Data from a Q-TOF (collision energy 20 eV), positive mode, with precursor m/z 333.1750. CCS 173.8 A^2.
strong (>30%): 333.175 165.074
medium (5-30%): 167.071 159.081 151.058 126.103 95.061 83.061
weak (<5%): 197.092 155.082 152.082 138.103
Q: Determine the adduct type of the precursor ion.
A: [M+H]+
Q: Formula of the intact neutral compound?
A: C17H24N4OS
Q: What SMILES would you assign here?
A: CCSc1ccc(C(C)NC(=O)N(C)Cc2cnn(C)c2)cc1
